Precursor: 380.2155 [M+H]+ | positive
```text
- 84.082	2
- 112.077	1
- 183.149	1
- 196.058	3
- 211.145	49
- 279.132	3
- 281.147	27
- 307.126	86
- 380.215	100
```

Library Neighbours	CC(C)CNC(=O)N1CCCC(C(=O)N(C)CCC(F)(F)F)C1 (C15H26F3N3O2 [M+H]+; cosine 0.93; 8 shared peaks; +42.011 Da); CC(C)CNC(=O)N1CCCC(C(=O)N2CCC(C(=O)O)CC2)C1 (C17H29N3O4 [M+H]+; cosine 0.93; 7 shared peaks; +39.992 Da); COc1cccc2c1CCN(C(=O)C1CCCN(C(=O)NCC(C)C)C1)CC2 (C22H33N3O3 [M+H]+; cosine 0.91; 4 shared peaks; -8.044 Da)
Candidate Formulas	C11H29F3N7O2P (+2.6 ppm), C20H27F2N3O2 (+2.9 ppm), C15H28ClF2N7 (+5.1 ppm), C23H26FN3O (+5.9 ppm); 45 CHNOPSFCl formulas within 10 ppm
Formula	C20H27F2N3O2
Fragments	307.126 C16H17F2N2O2+, 281.147 C15H19F2N2O+, 211.145 C11H19N2O2+, 196.058 C10H8F2NO+
Groups	amide; urea; benzene ring; piperidine; aryl fluoride
Smiles	CC(C)CNC(=O)N1CCCC(C(=O)N2CCc3c(F)cc(F)cc3C2)C1
Instrument	Bruker timsTOF Pro 2
Collision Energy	20 eV
Ccs	194.6
